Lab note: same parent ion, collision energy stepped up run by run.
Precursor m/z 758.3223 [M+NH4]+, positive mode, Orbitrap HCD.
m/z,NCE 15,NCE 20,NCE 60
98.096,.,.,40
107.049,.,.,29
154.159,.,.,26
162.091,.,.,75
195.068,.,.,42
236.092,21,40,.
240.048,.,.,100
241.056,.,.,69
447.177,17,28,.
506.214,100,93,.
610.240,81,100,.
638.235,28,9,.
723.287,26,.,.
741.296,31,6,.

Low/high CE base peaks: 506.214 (C25H36N3O4S2+) / 240.048 (C14H10NOS+).
{"fragments": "741.296 C37H49N4O8S2+; 723.287 C37H47N4O7S2+; 638.235 C33H40N3O6S2+; 610.240 C32H40N3O5S2+; 506.214 C25H36N3O4S2+; 447.177 C23H31N2O3S2+; 240.048 C14H10NOS+; 236.092 C12H14NO4+", "formula": "C37H48N4O8S2", "smiles": "CCCCC1(CCCC)CN(c2ccccc2)c2cc(SC)c(OCC(=O)NC(C(=O)NC(CC)C(=O)O)c3ccc(O)cc3)cc2S(=O)(=O)N1", "name": "Odevixibat"}
